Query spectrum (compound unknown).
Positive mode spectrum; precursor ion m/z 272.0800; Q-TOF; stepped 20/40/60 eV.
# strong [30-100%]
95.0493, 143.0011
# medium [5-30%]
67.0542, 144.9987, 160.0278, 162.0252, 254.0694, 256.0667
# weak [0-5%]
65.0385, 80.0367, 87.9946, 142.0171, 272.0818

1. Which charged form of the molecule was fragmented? [M+H]+
2. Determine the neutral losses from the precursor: H2O (water) to 254.0694
3. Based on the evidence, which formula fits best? C11H14ClN3O3
4. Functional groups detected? carboxylic acid; amide; pyrazole; aryl chloride
5. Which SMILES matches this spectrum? Cn1cc(Cl)c(C(=O)NC2CCCC2C(=O)O)n1
6. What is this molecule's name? (1S,2R)-2-(4-chloro-1-methyl-1H-pyrazole-3-amido)cyclopentane-1-carboxylic acid
